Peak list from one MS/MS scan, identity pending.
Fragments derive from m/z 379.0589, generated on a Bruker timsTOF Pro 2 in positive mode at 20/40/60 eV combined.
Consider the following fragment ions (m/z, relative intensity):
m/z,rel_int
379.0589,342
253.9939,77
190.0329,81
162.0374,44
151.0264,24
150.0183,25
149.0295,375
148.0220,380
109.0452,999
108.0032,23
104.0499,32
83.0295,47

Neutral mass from [M+H]+: 379.0589 - 1.0073 = 378.0516 Da.
Formula: C17H15FN2O3S2, +2.1 ppm, RDBE 11 (one of 194 candidates at 10 ppm).
Product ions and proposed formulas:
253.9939 C10H8NO3S2+, loss of C7H8FN
149.0295 C8H7NS+, loss of C9H9FNO3S
148.0220 C8H6NS+, loss of C9H10FNO3S
109.0452 C7H6F+, loss of C10H10N2O3S2; fluorobenzyl
104.0499 C7H6N+, loss of C10H10FNO3S2
Substructure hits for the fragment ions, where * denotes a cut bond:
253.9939 *C(=O)CS(=O)(=O)Cc1nc2ccccc2s1
149.0295 *Cc1nc2ccccc2s1
148.0220 *Cc1nc2ccccc2s1
109.0452 *Cc1ccc(F)cc1
Result: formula C17H15FN2O3S2, SMILES O=C(CS(=O)(=O)Cc1nc2ccccc2s1)NCc1ccc(F)cc1
